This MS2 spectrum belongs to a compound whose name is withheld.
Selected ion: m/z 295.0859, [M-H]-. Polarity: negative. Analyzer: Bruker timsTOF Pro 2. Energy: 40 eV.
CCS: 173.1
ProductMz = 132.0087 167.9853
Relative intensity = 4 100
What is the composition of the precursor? C14H16ClN2O3-
What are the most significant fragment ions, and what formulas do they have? 167.9853 C7H3ClNO2-, 132.0087 C7H2NO2-
Formula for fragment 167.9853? C7H3ClNO2-
Which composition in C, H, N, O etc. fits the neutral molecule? C14H17ClN2O3
Substructure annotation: amide, lactam, benzene ring, aryl chloride
Elucidated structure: CCOc1ccc(NC(=O)C2CCCC(=O)N2)cc1Cl
